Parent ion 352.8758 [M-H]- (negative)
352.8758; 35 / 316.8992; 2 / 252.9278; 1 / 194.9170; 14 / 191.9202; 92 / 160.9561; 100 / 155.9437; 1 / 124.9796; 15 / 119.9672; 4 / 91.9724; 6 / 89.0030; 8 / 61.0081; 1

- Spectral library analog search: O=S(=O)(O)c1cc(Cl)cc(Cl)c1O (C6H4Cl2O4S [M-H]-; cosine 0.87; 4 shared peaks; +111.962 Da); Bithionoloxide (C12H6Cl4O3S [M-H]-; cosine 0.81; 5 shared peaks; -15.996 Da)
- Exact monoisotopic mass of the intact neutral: 353.8843
- Which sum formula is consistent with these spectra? C12H6Cl4O2S
- Compound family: Aryl thioethers
- Output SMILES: Oc1c(Cl)cc(Cl)cc1Sc1cc(Cl)cc(Cl)c1O
- Proposed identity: bithionol
- Instrument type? Orbitrap ID-X, MSn scans merged into one pseudo-MS2
- Collision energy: NCE 20/30/40/60 merged
